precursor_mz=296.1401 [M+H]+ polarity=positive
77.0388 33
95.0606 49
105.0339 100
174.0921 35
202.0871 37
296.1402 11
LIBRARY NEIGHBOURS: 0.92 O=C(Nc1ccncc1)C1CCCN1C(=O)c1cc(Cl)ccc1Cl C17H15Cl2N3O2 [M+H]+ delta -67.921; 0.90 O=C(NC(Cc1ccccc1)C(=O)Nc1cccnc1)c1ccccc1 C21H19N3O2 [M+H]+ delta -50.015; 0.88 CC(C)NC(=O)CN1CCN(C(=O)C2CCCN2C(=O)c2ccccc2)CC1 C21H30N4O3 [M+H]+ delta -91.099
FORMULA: C17H17N3O2
PRECURSOR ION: C17H18N3O2+
FRAGMENTS: 202.0871 C12H12NO2+; 105.0339 C7H5O+; 95.0606 C5H7N2+
GROUPS: amide, benzene ring, pyridine, pyrrolidine
SMILES: c1(C(=O)N2CCCC2C(=O)Nc2ccncc2)ccccc1
INSTRUMENT: Bruker timsTOF Pro 2
COLLISION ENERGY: 20/40/60 eV combined
CCS: 173.5
